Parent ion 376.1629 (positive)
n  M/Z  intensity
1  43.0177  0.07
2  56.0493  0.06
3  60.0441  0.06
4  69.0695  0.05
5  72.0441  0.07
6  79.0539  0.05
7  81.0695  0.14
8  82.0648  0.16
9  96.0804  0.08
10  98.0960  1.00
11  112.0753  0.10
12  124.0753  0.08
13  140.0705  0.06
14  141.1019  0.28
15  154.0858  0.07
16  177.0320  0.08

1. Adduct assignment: [M+H]+
2. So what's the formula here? C17H21F4N3O2
3. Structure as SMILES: CC(=O)NCC1CCN(C(=O)NCc2ccc(F)cc2C(F)(F)F)CC1
4. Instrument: Orbitrap ID-X
5. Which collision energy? NCE 60%
